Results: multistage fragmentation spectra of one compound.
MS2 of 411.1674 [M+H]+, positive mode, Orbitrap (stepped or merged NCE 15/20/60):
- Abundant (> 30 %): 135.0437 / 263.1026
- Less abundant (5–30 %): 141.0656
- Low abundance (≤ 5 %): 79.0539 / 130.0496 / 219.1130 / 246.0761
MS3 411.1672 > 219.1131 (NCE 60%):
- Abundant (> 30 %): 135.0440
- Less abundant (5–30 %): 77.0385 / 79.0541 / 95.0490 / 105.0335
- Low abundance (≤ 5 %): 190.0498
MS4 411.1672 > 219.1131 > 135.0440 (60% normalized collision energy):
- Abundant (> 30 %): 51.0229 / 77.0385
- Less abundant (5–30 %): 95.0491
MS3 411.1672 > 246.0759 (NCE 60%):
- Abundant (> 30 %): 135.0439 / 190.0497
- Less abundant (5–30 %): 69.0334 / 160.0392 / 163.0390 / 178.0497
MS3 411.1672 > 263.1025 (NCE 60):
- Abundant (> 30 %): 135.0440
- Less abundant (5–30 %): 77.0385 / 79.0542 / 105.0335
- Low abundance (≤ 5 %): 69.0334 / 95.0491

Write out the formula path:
C21H23N4O5+ -(C9H8N2O3)-> C12H15N2O2+ -(C4H8N2)-> C8H7O2+
C21H23N4O5+ -(C8H11N3O)-> C13H12NO4+
C21H23N4O5+ -(C8H8N2O)-> C13H15N2O4+
{"formula": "C21H22N4O5", "smiles": "O=C(CCCNC(=O)N1CC(=O)Nc2ccccc21)NCc1ccc2c(c1)OCO2", "name": "N-{4-[(1,3-benzodioxol-5-ylmethyl)amino]-4-oxobutyl}-3-hydroxyquinoxaline-1(2H)-carboxamide"}
